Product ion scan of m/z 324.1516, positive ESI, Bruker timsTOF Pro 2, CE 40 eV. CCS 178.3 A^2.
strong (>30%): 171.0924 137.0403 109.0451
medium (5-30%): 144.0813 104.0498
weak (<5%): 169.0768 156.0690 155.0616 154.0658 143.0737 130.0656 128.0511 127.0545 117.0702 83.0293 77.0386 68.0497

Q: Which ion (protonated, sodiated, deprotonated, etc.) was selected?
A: [M+H]+
Q: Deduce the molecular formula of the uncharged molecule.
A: C19H18FN3O
Q: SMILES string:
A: Cc1ccc(C(=O)NCCc2cnn(-c3ccccc3)c2)cc1F
Q: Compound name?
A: 3-fluoro-4-methyl-N-[2-(1-phenyl-1H-pyrazol-4-yl)ethyl]benzamide
